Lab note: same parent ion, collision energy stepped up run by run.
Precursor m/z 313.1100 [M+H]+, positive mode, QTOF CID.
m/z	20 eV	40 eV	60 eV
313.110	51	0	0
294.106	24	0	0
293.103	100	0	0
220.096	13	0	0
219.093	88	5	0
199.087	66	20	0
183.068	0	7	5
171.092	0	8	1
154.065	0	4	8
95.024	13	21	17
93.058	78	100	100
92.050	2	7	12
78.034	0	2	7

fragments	293.103 C16H13N4O2+; 219.093 C12H12FN2O+; 95.024 C4H3N2O+; 92.050 C6H6N+
formula	C16H13FN4O2
smiles	O=C(Nc1ccc(OCc2ccccn2)c(F)c1)c1cnc[nH]1
